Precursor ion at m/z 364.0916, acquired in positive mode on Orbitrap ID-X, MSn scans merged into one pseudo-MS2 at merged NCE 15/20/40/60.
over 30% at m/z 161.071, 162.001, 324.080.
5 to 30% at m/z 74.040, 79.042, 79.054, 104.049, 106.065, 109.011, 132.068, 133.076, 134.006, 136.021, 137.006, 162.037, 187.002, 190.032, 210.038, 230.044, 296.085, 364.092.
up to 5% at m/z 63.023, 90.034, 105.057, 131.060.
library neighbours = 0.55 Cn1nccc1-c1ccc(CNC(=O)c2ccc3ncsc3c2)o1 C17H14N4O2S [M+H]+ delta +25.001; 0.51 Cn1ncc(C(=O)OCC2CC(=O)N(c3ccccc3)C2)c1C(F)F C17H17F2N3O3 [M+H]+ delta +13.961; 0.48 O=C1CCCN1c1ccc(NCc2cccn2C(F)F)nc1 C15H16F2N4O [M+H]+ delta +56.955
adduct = [M+H]+
formula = C17H15F2N3O2S
rdbe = 11
smiles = O=C(NCCn1cc(-c2ccoc2)cn1)c1ccccc1SC(F)F
